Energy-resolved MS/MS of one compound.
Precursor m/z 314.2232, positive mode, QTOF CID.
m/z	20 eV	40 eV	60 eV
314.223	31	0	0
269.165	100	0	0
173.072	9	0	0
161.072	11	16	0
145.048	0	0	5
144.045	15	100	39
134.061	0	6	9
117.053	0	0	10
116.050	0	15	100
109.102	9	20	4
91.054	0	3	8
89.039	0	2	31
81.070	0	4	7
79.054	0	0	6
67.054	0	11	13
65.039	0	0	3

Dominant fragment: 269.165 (C17H21N2O+) at low energy, 116.050 (C8H6N+) at high energy.
1. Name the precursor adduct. [M+H]+
2. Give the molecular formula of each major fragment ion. 269.165 C17H21N2O+; 161.072 C9H9N2O+; 144.045 C9H6NO+; 116.050 C8H6N+; 109.102 C8H13+; 89.039 C7H5+; 67.054 C5H7+
3. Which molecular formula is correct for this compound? C19H27N3O
4. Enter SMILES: CN(C)C1(CNC(=O)c2cccc(CC#N)c2)CCCCCC1
